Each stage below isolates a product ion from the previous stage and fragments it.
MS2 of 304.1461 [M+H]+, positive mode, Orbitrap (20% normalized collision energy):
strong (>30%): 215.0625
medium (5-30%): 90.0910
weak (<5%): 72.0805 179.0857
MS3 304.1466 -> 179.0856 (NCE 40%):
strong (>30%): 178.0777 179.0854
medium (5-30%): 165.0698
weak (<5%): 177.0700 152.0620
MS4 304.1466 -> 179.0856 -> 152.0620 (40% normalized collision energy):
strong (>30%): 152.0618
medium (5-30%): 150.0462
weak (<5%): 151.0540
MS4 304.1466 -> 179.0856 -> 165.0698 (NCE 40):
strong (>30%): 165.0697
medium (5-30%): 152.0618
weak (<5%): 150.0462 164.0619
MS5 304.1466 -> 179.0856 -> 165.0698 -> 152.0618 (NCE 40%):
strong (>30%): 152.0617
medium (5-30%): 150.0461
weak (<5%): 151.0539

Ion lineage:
C18H23ClNO+ -(C4H12ClNO)-> C14H11+ -(C2H3)-> C12H8+
C18H23ClNO+ -(C4H12ClNO)-> C14H11+ -(CH2)-> C13H9+ -(CH)-> C12H8+
Formula	C18H22ClNO
Smiles	CN(C)CCOC(C)(c1ccccc1)c1ccc(Cl)cc1
Name	Chlorphenoxamine
